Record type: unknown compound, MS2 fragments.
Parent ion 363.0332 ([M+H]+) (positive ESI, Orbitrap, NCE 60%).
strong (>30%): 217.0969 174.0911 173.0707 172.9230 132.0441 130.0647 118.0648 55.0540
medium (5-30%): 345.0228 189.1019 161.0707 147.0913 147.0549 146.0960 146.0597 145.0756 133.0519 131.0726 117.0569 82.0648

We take [M+H]+, so the intact neutral weighs 363.0332 - 1.0073 = 362.0259 Da.
Elemental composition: C16H15BrN2O3, -1.9 ppm, RDBE 10.
Fragment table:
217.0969 C12H13N2O2+, loss of C4H3BrO
174.0911 C11H12NO+, loss of C5H4BrNO2
172.9230 C5H2BrO2+, loss of C11H14N2O
132.0441 C8H6NO+, loss of C8H10BrNO2
130.0647 C9H8N+, loss of C7H8BrNO3
Substructure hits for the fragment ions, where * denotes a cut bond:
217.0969 *C(=O)Nc1cccc(N2CCCCC2=O)c1
174.0911 *c1cccc(N2CCCCC2=O)c1
172.9230 *C(=O)c1ccc(Br)o1
Assigned: 5-bromo-N-[3-(2-oxopiperidin-1-yl)phenyl]furan-2-carboxamide / C16H15BrN2O3 / O=C(Nc1cccc(N2CCCCC2=O)c1)c1ccc(Br)o1
